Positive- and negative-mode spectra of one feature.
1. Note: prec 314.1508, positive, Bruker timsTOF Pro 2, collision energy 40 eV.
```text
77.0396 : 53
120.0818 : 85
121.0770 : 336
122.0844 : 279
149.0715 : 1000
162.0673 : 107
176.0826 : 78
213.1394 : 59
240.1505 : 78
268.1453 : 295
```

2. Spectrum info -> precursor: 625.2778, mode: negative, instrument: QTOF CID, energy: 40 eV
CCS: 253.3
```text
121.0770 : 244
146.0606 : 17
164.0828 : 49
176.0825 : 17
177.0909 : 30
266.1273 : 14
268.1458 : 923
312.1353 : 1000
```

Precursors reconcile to 313.1435 from 314.1508 as [M+H]+; 313.1425 from 625.2778 as [2M-H]-.
Question: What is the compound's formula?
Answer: C17H19N3O3
Question: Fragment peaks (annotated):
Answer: from the [2M-H]- precursor, 312.1353 C17H18N3O3-, 268.1458 C16H18N3O-, 164.0828 C8H10N3O-, 121.0770 C7H9N2-
Question: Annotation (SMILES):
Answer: CCc1nnc(C)cc1C(=O)NC(Cc1ccccc1)C(=O)O
